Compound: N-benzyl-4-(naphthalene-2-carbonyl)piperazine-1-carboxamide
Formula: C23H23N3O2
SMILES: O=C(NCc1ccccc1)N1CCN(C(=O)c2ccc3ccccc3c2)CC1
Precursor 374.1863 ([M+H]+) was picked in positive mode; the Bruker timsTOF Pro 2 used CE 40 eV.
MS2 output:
BIG PEAKS [above 30% of base peak]: 155.0502
MID-SIZE PEAKS [5-30%]: 91.0552,127.0552
CCS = 186.9
